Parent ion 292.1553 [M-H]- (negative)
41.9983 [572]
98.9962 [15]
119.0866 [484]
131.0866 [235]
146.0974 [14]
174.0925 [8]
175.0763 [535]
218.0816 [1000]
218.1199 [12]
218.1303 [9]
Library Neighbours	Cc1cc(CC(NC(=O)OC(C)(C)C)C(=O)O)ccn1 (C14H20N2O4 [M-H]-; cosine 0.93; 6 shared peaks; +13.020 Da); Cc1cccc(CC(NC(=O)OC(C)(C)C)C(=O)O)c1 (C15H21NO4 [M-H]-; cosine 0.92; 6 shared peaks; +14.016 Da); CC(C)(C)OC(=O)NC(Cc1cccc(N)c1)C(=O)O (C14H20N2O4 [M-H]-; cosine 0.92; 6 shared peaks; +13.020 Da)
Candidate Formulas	C16H23NO4 (-0.4 ppm), C17H24FNS (+4.2 ppm), C9H20F5N5 (-4.5 ppm); 9 CHNOPSFCl formulas within 5 ppm
Formula	C16H23NO4
Fragments	218.0816 C12H12NO3-; 175.0763 C11H11O2-; 41.9983 CNO-
Diagnostic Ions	41.9983 = cyanate
Smiles	Cc1cc(C)cc(CC(NC(=O)OC(C)(C)C)C(=O)O)c1
Name	Boc-Phe(3,5-Me)-OH
Instrument	Orbitrap ID-X, MSn scans merged into one pseudo-MS2
Collision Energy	stepped or merged NCE 15/20/40/60
